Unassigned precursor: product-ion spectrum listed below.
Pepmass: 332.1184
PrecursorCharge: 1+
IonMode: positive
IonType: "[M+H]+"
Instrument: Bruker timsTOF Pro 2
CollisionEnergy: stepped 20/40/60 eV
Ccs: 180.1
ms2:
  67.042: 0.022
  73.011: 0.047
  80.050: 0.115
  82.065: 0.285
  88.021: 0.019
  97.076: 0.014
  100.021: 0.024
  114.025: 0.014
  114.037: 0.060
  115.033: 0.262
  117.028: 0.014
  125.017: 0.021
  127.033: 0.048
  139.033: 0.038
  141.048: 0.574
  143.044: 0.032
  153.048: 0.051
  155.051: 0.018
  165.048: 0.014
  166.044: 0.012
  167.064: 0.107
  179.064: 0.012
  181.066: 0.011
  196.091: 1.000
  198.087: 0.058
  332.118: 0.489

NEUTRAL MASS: 331.1103
PRECURSOR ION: C15H18N5O2S+
FRAGMENTS: 196.091 C9H14N3S+; 167.064 C8H11N2S+; 153.048 C7H9N2S+; 141.048 C6H9N2S+; 127.033 C5H7N2S+; 115.033 C4H7N2S+; 82.065 C5H8N+; 80.050 C5H6N+
FORMULA: C15H17N5O2S
RDBE: 10
GROUPS: tertiary amine; aniline nitrogen; piperazine; furan; thiazole
SMILES: c1(C)csc(N2CCN(Cc3nc(-c4ccoc4)no3)CC2)n1
